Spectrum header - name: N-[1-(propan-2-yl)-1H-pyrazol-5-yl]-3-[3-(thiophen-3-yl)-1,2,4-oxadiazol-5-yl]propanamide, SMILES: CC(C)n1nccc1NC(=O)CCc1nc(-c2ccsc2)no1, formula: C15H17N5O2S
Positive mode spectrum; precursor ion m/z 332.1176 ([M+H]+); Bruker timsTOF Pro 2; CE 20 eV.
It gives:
Product m/z & I(rel) & Ion \\
84.056 & 59 & C3H6N3+ \\
138.067 & 126 & C6H8N3O+ \\
166.062 & 724 &  \\
179.028 & 528 & C8H7N2OS+ \\
207.023 & 999 & C9H7N2O2S+ \\
208.109 & 80 &  \\
290.071 & 613 & C12H12N5O2S+ \\
332.118 & 604 & C15H18N5O2S+ \\
